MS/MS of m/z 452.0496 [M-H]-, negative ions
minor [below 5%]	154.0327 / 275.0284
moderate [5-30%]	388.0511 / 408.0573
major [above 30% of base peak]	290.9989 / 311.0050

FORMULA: C19H17ClFN3O5S
NEUTRAL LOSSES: CO2 (carbon dioxide) to 408.0573
RDBE: 12
CLASS: Carboxylic acids and derivatives / Amino acids, peptides, and analogues
SMILES: Cc1onc(-c2c(F)cccc2Cl)c1C(=O)NC1C(=O)N2C1SC(C)(C)C2C(=O)O
NAME: Flucloxacillin
INSTRUMENT: Orbitrap ID-X
COLLISION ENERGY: 15% (normalized)
